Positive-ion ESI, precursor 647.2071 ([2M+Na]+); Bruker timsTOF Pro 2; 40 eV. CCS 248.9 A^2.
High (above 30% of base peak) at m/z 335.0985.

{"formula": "C15H15F3N2O2"}
